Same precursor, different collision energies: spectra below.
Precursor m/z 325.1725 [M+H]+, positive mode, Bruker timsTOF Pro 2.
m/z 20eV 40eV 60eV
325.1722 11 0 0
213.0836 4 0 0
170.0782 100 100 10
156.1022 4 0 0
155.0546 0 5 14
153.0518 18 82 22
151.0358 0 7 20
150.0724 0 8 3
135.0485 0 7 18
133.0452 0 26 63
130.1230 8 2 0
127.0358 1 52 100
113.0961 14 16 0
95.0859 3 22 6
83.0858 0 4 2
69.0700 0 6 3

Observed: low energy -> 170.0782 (C9H10F2N+) base peak; high energy -> 127.0358 (C7H5F2+) base peak.
Fragments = 170.0782 C9H10F2N+; 155.0546 C8H7F2N+; 153.0518 C9H7F2+; 151.0358 C9H5F2+; 133.0452 C9H6F+; 127.0358 C7H5F2+; 113.0961 C7H13O+; 95.0859 C7H11+
Formula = C17H22F2N2O2
Smiles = CC(NC(=O)NC1CC1c1cccc(F)c1F)C1CCOCC1
